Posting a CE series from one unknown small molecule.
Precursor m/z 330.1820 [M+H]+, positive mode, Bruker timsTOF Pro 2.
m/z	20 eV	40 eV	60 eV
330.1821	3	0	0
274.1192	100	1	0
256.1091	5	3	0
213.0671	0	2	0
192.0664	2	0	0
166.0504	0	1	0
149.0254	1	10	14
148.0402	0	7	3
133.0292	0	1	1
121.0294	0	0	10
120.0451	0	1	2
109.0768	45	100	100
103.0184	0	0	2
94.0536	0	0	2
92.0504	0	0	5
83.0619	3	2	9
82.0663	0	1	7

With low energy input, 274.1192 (C14H16N3O3+) is the prominent product ion; with high energy input, 109.0768 (C6H9N2+) is.
Q: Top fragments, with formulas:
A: 274.1192 C14H16N3O3+, 149.0254 C8H5O3+, 109.0768 C6H9N2+
Q: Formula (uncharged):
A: C18H23N3O3
Q: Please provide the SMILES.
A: Cc1nn(C(C)(C)C)cc1C(C)NC(=O)c1cccc(C(=O)O)c1
Q: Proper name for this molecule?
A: 3-{[1-(1-tert-butyl-3-methyl-1H-pyrazol-4-yl)ethyl]carbamoyl}benzoic acid
